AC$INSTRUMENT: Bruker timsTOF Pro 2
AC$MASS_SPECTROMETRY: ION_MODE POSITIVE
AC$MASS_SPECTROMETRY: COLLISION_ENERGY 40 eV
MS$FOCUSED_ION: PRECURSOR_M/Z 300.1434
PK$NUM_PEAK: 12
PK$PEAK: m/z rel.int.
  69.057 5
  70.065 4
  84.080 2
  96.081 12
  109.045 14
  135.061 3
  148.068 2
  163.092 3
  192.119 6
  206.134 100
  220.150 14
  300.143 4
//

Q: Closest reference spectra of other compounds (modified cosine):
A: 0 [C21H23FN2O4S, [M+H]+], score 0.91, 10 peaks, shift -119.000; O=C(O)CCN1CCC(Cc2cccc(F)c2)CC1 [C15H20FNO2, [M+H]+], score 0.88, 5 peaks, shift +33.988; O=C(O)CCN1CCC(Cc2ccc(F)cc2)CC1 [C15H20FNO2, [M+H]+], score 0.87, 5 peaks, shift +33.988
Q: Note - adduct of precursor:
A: [M+H]+
Q: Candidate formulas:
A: C12H23F2NO3S (-1.8 ppm), C15H22FNO2S (+2.0 ppm), C7H19ClFN9O (-8.0 ppm), C10H25N3O3S2 (+8.0 ppm); 22 CHNOPSFCl formulas within 10 ppm
Q: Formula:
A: C15H22FNO2S
Q: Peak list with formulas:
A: 220.150 C14H19FN+; 206.134 C13H17FN+; 192.119 C12H15FN+; 163.092 C11H12F+; 109.045 C7H6F+; 96.081 C6H10N+; 70.065 C4H8N+; 69.057 C4H7N+
Q: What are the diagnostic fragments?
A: 109.045 = fluorobenzyl, 84.080 = tetrahydropyridinium (piperidine type)
Q: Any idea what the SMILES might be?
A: C(CS(C)(=O)=O)N1CCC(Cc2cccc(F)c2)CC1
